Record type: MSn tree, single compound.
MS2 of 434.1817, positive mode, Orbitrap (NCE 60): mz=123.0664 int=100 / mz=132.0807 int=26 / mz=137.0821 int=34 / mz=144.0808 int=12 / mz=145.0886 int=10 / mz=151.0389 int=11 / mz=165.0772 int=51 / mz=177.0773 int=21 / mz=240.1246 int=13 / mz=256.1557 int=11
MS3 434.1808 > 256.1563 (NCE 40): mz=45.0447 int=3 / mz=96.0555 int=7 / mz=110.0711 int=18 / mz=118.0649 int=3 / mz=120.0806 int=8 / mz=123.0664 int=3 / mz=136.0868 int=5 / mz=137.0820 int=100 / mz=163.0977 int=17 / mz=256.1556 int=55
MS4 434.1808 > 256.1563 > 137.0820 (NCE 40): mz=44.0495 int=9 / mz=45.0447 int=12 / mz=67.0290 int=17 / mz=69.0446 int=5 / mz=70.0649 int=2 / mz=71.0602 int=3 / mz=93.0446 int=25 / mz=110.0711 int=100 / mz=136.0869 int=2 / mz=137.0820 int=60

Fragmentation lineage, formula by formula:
C23H24N5O4+ -(C9H6O4)-> C14H18N5+ -(C8H9N)-> C6H9N4+
adduct: [M+H]+
formula: C23H23N5O4
smiles: O=C(COc1ccc2c(c1)OCO2)Nc1cc(N2CCN(c3ccccc3)CC2)ncn1
